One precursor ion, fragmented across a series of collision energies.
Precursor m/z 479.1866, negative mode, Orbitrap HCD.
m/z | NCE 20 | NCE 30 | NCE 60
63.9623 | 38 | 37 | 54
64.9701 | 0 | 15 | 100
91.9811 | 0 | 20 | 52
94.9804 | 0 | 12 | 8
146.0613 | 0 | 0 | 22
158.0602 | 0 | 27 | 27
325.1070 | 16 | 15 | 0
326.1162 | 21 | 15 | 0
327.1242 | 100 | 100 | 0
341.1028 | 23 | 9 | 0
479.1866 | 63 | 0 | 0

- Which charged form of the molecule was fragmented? [M-H]-
- Fragment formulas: 146.0613 C9H8NO-; 91.9811 CH2NO2S-; 64.9701 HO2S-; 63.9623 O2S-
- Molecular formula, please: C24H28N6O3S
- 2D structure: Cc1cc2cc(Oc3ccnc(Nc4cccc(CS(=O)(=O)NCCN(C)C)c4)n3)ccc2[nH]1
- So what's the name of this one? Sulfatinib
